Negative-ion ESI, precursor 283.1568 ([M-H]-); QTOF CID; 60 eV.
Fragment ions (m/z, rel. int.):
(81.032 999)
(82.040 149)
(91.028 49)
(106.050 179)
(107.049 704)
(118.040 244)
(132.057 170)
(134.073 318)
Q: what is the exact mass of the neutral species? 284.1637. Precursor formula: C16H19N4O-. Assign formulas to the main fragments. 134.073 C7H8N3-; 132.057 C7H6N3-; 118.040 C6H4N3-. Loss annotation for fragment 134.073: C9H11NO. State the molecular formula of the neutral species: C16H20N4O. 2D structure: Cc1ccc(C(=O)N2CCCCC2c2nc[nH]n2)c(C)c1. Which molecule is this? 1-(2,4-dimethylbenzoyl)-2-(1H-1,2,4-triazol-3-yl)piperidine.
